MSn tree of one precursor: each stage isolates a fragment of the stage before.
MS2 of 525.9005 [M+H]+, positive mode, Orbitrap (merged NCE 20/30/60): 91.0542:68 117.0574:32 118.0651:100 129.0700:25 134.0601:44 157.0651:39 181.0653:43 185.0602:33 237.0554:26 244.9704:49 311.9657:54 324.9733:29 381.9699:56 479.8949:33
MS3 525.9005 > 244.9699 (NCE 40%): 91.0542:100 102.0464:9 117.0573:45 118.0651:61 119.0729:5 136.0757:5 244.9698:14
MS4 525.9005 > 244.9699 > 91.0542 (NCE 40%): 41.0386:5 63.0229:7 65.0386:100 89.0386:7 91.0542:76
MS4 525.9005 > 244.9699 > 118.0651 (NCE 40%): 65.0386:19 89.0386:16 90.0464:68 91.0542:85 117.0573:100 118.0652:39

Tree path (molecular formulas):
C15H14I2NO4+ -(C7H6IO4)-> C8H8IN+ -(I)-> C8H8N+
Question: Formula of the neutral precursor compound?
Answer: C15H13I2NO4
Question: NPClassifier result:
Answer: Amino acids and Peptides; Small peptides
Question: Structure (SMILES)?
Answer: NC(Cc1ccc(Oc2ccc(O)c(I)c2)c(I)c1)C(=O)O
Question: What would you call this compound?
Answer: 3,3'-Diiodo-L-thyronine
